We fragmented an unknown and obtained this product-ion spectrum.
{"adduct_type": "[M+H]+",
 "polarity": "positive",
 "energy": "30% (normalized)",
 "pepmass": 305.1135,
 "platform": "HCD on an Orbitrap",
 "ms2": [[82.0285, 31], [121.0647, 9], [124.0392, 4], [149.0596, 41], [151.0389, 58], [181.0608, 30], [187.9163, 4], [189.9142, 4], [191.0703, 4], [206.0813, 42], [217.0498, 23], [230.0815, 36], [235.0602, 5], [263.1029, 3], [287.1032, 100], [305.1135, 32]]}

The [M+H]+ assignment implies a neutral mass of 305.1135 - 1.0073 = 304.1062 Da.
For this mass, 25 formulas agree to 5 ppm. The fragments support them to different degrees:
C7H18ClFN6O4 0.0 ppm, 77%
C15H16N2O5 +1.0 ppm, 98%
C13H18F2N2O2S +1.7 ppm, 98%
C10H17ClN6O3 +3.8 ppm, 71%
C9H17N6O4P +4.4 ppm, 71%
Rather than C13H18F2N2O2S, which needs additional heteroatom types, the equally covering C15H16N2O5 is selected (+1.0 ppm, RDBE 9).
The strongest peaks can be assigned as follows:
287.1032 C15H15N2O4+, loss of water (H2O)
263.1029 C13H15N2O4+, loss of C2H2O
151.0389 C8H7O3+, loss of C7H10N2O2
149.0596 C9H9O2+, loss of C6H8N2O3
124.0392 C6H6NO2+, loss of C9H11NO3
121.0647 C8H9O+, loss of C7H8N2O4
Likely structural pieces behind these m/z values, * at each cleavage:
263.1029 *c1ccc(OC)cc1Oc1cc(=O)n(C)c(=O)n1C
149.0596 *c1cc(OC)ccc1C(C)=O
121.0647 *c1ccc(C(C)=O)c(*)c1
With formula C15H16N2O5, the structure that explains the spectrum is COc1ccc(C(C)=O)c(Oc2cc(=O)n(C)c(=O)n2C)c1.
